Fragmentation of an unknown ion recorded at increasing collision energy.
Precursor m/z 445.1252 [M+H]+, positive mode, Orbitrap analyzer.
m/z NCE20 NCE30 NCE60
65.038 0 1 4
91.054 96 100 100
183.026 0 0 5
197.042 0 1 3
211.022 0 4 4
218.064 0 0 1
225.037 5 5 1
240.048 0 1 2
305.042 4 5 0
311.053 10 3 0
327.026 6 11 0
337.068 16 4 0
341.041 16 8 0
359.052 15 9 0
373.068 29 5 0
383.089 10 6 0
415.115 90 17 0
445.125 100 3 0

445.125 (C22H25N2O4S2+) dominates at low energy and 91.054 (C7H7+) at high energy.
Question: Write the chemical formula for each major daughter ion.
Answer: 415.115 C21H23N2O3S2+, 373.068 C18H17N2O3S2+, 359.052 C17H15N2O3S2+, 341.041 C17H13N2O2S2+, 337.068 C15H17N2O3S2+, 327.026 C16H11N2O2S2+, 91.054 C7H7+
Question: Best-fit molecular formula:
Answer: C22H24N2O4S2
Question: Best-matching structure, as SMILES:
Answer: CCC1(C)Cc2c(sc3nc(SCC(=O)OC)n(Cc4ccccc4)c(=O)c23)CO1
